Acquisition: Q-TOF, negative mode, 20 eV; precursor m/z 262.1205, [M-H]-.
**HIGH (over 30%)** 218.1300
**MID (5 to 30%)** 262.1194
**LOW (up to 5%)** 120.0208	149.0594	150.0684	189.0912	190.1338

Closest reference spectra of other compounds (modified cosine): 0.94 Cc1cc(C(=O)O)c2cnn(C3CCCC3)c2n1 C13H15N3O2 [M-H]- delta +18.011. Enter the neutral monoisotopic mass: 263.1270. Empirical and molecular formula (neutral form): C13H17N3O3. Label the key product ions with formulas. 218.1300 C12H16N3O-. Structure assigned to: 5-[cyclopentyl(ethyl)carbamoyl]pyrazine-2-carboxylic acid. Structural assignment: CCN(C(=O)c1cnc(C(=O)O)cn1)C1CCCC1.
